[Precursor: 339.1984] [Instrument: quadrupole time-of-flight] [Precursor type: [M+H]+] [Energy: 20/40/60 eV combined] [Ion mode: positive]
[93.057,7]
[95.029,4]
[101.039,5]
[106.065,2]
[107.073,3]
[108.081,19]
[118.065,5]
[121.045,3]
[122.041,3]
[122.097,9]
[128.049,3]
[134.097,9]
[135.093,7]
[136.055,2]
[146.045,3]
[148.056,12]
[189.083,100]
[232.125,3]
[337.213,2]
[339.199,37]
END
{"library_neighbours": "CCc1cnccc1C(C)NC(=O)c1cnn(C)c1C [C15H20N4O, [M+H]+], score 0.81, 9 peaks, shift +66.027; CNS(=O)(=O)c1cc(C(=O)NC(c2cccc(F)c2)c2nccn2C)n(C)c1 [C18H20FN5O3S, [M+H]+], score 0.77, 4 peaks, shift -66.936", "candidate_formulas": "C20H23FN4 (+1.3 ppm), C19H28ClFN2 (-4.1 ppm), C17H29F3OS (+5.9 ppm); 32 CHNOPSFCl formulas within 10 ppm", "formula": "C20H23FN4", "precursor_ion": "C20H24FN4+", "smiles": "n1(-c2cccc(F)c2)cc(CNC(C)c2ccncc2CC)c(C)n1"}
